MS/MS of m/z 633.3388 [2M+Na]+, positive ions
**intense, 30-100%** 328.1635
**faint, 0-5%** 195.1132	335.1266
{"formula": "C16H23N3O3", "name": "N-(3-{2-[(cyclopentylcarbamoyl)amino]ethoxy}phenyl)acetamide", "smiles": "CC(=O)Nc1cccc(OCCNC(=O)NC2CCCC2)c1", "instrument": "Bruker timsTOF Pro 2", "collision_energy": "40 eV", "ccs": "245.1"}
